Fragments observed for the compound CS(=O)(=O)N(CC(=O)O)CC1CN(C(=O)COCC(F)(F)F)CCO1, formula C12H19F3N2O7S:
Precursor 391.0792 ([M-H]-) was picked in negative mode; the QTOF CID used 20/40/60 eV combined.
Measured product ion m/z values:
391.0797 100 C12H18F3N2O7S-
313.1018 66 C11H16F3N2O5-
78.9864 29 CH3O2S-
173.0936 13 C7H13N2O3-
63.9629 9 O2S-
108.0131 6 C2H6NO2S-
293.0959 3 C11H15F2N2O5-
74.0250 2 C2H4NO2-
157.0111 2
Collision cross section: 176.9
